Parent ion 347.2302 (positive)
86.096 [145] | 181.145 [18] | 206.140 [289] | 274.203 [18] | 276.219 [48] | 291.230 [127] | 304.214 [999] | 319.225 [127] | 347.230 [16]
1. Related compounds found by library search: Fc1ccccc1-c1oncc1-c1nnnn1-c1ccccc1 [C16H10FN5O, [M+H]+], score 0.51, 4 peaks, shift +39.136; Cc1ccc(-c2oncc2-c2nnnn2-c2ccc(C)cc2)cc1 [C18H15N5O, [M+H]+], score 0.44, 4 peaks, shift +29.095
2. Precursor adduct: [M+H]+
3. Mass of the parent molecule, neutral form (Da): 346.2230
4. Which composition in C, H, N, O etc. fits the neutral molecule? C16H26N8O
5. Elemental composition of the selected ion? C16H27N8O+
6. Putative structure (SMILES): CCC(C)C(C(=O)Nc1n[nH]c(CCC2CCCC2)n1)n1cnnn1
7. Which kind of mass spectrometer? Orbitrap ID-X
8. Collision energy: NCE 15
